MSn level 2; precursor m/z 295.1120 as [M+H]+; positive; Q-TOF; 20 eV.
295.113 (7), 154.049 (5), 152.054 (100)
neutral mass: 294.1038
candidate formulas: C11H16F6O2 (-2.5 ppm), C14H18N2O3S (+3.1 ppm), C12H20F2N2S2 (+3.8 ppm), C13H20ClFO4 (+4.4 ppm), C12H15FN6S (-5.3 ppm); 38 CHNOPSFCl formulas within 10 ppm
formula: C14H18N2O3S
fragments: 154.049 C7H8NO3+; 152.054 C8H10NS+
smiles: COC(=O)C1CC1C(=O)NC1(c2nccs2)CCCC1
name: methyl 2-{[1-(1,3-thiazol-2-yl)cyclopentyl]carbamoyl}cyclopropane-1-carboxylate
